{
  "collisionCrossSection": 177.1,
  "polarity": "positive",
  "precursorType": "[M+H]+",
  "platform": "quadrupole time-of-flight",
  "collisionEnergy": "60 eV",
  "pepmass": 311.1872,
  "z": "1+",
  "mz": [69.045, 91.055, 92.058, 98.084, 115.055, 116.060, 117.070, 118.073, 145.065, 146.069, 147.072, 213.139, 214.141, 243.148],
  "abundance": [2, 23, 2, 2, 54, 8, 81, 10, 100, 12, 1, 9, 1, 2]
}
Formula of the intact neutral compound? C18H22N4O
Structural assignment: CN1CCN(C(=O)c2ccc3c(c2)CCC3)CC1c1ncc[nH]1
